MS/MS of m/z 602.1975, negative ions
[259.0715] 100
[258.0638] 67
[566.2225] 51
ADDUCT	[M+Cl]-
NEUTRAL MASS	567.2282
FORMULA	C32H30FN5O4
FRAGMENTS	566.2225 C32H29FN5O4-, 259.0715 C13H11N2O4-
SMILES	N#Cc1ccc(N2CCN(Cc3ccc(COc4cccc5c4CN(C4CCC(=O)NC4=O)C5=O)cc3)CC2)c(F)c1
NAME	Mezigdomide
INSTRUMENT	Orbitrap ID-X
COLLISION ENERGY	NCE 20%
